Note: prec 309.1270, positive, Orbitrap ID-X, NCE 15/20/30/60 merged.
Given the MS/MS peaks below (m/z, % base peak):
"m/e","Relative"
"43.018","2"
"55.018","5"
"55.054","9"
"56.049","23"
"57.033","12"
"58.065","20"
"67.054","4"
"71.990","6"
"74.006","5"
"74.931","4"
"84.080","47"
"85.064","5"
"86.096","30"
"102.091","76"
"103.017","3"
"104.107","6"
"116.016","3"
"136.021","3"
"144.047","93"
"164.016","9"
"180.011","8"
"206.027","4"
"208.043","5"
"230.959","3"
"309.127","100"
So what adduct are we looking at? [M+H]+. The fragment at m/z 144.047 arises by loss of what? C9H11NO2. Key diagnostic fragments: 84.080 = tetrahydropyridinium (piperidine type). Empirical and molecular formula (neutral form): C15H20N2O3S. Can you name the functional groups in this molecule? ester, alcohol, aniline nitrogen, benzene ring, piperidine. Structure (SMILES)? CCOC(=O)c1ccc(NC(=S)N2CCC(O)CC2)cc1.
